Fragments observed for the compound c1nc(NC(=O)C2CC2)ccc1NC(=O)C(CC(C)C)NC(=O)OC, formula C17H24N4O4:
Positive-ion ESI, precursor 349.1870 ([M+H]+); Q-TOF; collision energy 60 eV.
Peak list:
5-30%: [69.0334 [C4H5O+] 79.0293 83.0602 102.0551 [C4H8NO2+] 105.0450 [C6H5N2+] 119.0245 [C6H3N2O+] 119.0609 [C7H7N2+] 121.0401 [C6H5N2O+] 133.0394 [C7H5N2O+] 134.0713 [C7H8N3+] 151.0504 [C7H7N2O2+] 160.0868 [C9H10N3+] 178.1338 [C10H16N3+] 186.0662 [C10H8N3O+] 189.1023 [C11H13N2O+]]
above 30% of base peak: [88.0392 [C3H6NO2+] 93.0450 [C5H5N2+] 110.0715 [C5H8N3+] 136.0510 [C6H6N3O+] 147.0556 [C8H7N2O+]]
Ion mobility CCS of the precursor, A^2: 194.0
